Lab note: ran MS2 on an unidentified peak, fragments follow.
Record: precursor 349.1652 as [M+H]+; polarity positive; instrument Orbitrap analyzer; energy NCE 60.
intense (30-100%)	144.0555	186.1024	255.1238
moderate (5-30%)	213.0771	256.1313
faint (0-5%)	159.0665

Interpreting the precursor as [M+H]+ gives M = 349.1652 - 1.0073, i.e. 348.1579 Da.
Taking C20H20N4O2 from the 32 candidates at 5 ppm (-2.0 ppm error, RDBE 13).
Peak-by-peak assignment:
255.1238 C14H15N4O+, loss of C6H6O
213.0771 C11H9N4O+, loss of C9H12O
159.0665 C8H7N4+, loss of C12H14O2
Assign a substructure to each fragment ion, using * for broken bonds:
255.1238 *C(C)c1nc(-c2ccc3ncn(CCC)c3c2)no1
Top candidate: 6-[5-(1-PHENOXYETHYL)-1,2,4-OXADIAZOL-3-YL]-1-PROPYL-1H-1,3-BENZODIAZOLE, C20H20N4O2, SMILES CCCn1cnc2ccc(-c3noc(C(C)Oc4ccccc4)n3)cc21
